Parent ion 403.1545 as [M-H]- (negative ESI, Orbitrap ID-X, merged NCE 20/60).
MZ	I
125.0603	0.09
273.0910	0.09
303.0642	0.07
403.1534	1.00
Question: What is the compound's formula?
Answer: C25H24O5
Question: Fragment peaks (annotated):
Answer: 303.0642 C19H11O4-, 273.0910 C19H13O2-
Question: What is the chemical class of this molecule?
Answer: Prenylated neoflavonoids
Question: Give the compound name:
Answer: MAB5
Question: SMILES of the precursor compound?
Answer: CCC(C)C(=O)c1c2c(c3oc(=O)cc(-c4ccccc4)c3c1O)C=CC(C)(C)O2
Question: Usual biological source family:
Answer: Calophyllaceae
